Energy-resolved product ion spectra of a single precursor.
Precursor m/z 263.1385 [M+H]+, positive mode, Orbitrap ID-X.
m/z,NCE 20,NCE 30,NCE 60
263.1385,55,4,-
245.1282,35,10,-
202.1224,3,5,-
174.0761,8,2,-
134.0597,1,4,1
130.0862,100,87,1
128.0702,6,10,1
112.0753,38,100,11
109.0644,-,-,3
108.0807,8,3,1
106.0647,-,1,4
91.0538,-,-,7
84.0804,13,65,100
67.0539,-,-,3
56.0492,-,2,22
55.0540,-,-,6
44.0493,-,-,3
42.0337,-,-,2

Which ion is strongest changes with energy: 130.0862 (C6H12NO2+) at the low end, 84.0804 (C5H10N+) at the high end.
Question: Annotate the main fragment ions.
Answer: 245.1282 C14H17N2O2+; 130.0862 C6H12NO2+; 128.0702 C6H10NO2+; 112.0753 C6H10NO+; 84.0804 C5H10N+; 56.0492 C3H6N+
Question: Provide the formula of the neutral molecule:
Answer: C14H18N2O3
Question: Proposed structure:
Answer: Cc1cccc(NC(=O)N2CCCC(C(=O)O)C2)c1
